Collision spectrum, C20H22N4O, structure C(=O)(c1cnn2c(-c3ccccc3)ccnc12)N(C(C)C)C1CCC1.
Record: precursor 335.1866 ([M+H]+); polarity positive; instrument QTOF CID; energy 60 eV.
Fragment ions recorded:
- high (> 30 %): 115.055 / 140.050 / 167.061 / 194.072 / 222.067
- mid (5–30 %): 77.038 / 103.054 / 116.052 / 128.050 / 153.046 / 155.061 / 193.064
Ion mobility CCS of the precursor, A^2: 183.2
